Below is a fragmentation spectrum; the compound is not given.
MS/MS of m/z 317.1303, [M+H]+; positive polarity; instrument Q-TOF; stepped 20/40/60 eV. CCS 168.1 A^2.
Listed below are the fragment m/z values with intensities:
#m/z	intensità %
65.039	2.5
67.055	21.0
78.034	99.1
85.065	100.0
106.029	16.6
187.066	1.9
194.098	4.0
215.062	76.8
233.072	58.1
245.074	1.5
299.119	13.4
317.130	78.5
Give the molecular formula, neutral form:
C17H17FN2O3
functional_groups:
amide; benzene ring; pyridine; aryl fluoride
Structure, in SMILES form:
O=C(Nc1cc(F)ccc1OCC1CCCO1)c1ccccn1
